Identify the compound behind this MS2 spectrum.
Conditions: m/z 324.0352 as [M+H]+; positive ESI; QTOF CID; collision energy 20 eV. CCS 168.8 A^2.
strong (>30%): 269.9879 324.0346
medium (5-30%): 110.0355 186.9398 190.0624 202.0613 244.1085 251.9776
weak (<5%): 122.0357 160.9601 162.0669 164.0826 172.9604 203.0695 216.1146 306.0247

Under [M+H]+, neutral M equals 324.0352 - 1.0073 = 323.0279 Da.
The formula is C13H14BrN3O2 (+3.0 ppm, RDBE 8).
Major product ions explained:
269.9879 C9H9BrN3O2+, loss of C4H6
244.1085 C13H14N3O2+, loss of hydrogen bromide (BrH)
190.0624 C9H8N3O2+, loss of C4H7Br
186.9398 C6H4BrO2+, loss of C7H11N3
110.0355 C4H4N3O+, loss of C9H11BrO
Candidate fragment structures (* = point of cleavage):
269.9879 *n1nccc1NC(=O)c1cc(Br)oc1C
244.1085 *c1cc(C(=O)Nc2ccnn2C2CCC2)c(C)o1
190.0624 *c1cc(C(=O)Nc2ccnn2*)c(C)o1
186.9398 *C(=O)c1cc(Br)oc1C
Hence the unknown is Cc1oc(Br)cc1C(=O)Nc1ccnn1C1CCC1, corresponding to C13H14BrN3O2.
